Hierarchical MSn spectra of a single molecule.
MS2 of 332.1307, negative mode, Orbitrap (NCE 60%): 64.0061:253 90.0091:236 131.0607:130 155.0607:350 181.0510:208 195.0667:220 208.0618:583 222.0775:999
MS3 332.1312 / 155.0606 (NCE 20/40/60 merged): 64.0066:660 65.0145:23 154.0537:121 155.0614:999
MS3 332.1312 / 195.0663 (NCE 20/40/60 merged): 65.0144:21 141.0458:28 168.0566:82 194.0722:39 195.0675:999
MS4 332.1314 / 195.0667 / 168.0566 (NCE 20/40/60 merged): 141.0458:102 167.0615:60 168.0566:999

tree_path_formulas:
C19H15FN5-, minus C8H8FN gives C11H7N4-, minus CHN gives C10H6N3-
Name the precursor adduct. [M-H]-
Neutral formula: C19H16FN5
Putative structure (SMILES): Cc1ccccc1-n1ncc2c(NCc3ccc(F)cc3)ncnc21
